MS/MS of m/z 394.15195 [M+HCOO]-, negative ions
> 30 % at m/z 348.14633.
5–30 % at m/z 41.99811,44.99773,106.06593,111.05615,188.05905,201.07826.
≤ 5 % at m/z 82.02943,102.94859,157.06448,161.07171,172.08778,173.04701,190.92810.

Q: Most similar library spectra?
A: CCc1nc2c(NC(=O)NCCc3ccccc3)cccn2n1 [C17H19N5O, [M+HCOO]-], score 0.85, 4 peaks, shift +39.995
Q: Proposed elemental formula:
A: C19H19N5O2
Q: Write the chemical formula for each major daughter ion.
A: 348.14633 C19H18N5O2-; 201.07826 C10H9N4O-; 41.99811 CNO-
Q: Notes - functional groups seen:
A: amide; benzene ring; pyridine
Q: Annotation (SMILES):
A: c1(NC(=O)Cn2nc(-c3cccnc3)n(C3CC3)c2=O)ccccc1C
Q: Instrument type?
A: Orbitrap ID-X
Q: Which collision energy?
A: NCE 15/20/60 merged
